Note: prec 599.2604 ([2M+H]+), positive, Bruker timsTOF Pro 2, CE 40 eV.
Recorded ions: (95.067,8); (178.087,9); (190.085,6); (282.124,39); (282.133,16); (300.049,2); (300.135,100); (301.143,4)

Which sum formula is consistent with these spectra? C16H17N3O3
rdbe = 10
Which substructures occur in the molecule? carboxylic acid, amide, benzene ring, pyrazole
Structure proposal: C(C(=O)N1CCc2c(cccc2C(=O)O)C1)c1cnn(C)c1
Which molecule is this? 2-[2-(1-methyl-1H-pyrazol-4-yl)acetyl]-1,2,3,4-tetrahydroisoquinoline-5-carboxylic acid
